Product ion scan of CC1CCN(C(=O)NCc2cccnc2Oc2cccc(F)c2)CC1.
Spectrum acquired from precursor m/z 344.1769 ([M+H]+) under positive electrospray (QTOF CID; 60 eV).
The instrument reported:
strong (>30%): 174.0721 202.0668 154.0658 147.0610 127.0552 78.0341 201.0589 146.0535
medium (5-30%): 172.0564 173.0640 184.0562 185.0634 182.0604 100.1128 200.0508
